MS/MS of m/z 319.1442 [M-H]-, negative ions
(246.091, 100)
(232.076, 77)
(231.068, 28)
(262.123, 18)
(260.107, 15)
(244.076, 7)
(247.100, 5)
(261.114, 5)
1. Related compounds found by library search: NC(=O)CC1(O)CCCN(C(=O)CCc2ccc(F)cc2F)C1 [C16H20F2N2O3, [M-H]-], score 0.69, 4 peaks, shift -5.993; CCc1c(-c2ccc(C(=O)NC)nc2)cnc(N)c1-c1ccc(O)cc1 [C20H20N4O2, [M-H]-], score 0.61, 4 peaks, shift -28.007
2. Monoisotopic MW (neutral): 320.1525
3. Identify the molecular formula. C20H20N2O2
4. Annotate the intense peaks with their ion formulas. 262.123 C18H16NO-; 260.107 C18H14NO-; 246.091 C17H12NO-; 232.076 C16H10NO-; 231.068 C16H9NO-
5. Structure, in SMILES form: c1(C2CCC(=O)N2C)c(-c2cccc(OC)c2)[nH]c2ccccc12
6. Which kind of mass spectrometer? Orbitrap ID-X
7. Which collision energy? NCE 60
